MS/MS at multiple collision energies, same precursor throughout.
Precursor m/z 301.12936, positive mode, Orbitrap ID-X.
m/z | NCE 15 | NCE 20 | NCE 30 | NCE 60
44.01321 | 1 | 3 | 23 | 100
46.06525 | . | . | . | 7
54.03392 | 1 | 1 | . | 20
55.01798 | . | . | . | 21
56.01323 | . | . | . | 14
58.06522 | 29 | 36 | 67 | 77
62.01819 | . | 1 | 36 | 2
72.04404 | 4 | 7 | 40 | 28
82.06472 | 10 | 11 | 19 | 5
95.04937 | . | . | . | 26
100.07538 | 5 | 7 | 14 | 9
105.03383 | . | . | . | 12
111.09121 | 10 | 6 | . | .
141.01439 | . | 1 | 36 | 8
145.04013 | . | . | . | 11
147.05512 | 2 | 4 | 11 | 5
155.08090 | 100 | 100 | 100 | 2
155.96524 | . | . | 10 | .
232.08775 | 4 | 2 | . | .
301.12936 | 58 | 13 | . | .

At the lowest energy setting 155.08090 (C7H11N2O2+) is the base peak; at the highest, 44.01321 (CH2NO+) is.
So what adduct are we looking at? [M+H]+. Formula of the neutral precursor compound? C15H16N4O3. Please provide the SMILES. CCNC(=O)C1CN(C(=O)c2nnc(-c3ccccc3)o2)C1.
